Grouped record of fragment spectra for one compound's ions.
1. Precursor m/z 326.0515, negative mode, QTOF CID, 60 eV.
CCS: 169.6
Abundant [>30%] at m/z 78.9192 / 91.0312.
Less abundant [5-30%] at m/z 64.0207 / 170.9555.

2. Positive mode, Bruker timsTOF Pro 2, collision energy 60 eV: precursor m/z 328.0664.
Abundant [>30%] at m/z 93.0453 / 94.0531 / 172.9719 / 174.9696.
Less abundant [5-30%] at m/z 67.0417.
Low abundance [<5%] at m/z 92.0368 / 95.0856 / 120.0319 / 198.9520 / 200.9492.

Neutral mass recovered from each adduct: 327.0588 from 326.0515 as [M-H]-, 327.0591 from 328.0664 as [M+H]+.
formula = C13H18BrN3O2
fragments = from the [M-H]- precursor, 170.9555 C5H4BrN2-, 91.0312 C5H3N2-, 78.9192 Br-, 64.0207 C4H2N-
smiles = O=C(NCC1(O)CCCCC1)Nc1ccncc1Br
